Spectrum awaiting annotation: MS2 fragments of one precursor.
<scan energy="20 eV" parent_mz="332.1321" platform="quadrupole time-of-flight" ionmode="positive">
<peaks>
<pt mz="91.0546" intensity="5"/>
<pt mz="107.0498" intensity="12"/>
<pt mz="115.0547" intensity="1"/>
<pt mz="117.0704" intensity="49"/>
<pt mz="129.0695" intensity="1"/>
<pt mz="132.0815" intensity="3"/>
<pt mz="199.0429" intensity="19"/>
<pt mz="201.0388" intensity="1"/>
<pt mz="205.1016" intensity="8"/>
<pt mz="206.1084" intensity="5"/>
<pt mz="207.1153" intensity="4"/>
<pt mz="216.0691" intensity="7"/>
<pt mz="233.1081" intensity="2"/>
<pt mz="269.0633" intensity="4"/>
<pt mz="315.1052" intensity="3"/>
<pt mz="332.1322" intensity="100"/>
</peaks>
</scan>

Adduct [M+H]+ -> M = 332.1321 - 1.0073 = 331.1248 Da
Candidates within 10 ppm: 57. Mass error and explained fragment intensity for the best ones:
C16H15F2N5O +1.1 ppm, 94%
C15H22FNO4S -1.6 ppm, 93%
C18H21NO3S +1.8 ppm, 96%
C13H16F3N5O2 -2.4 ppm, 94%
Although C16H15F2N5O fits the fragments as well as C18H21NO3S does, the formula is C18H21NO3S (+1.8 ppm, RDBE 9).
Fragment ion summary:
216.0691 C9H14NO3S+, loss of C9H8
206.1084 C16H14+, loss of C2H8NO3S
205.1016 C16H13+, loss of C2H9NO3S
199.0429 C9H11O3S+, loss of C9H11N
117.0704 C9H9+, loss of C9H13NO3S
Substructure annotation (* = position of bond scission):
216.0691 *NCc1ccc(S(=O)(=O)CCO)cc1
199.0429 *Cc1ccc(S(=O)(=O)CCO)cc1
117.0704 *C1Cc2ccccc2C1
Conclusion: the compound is O=S(=O)(CCO)c1ccc(CNC2Cc3ccccc3C2)cc1, formula C18H21NO3S.
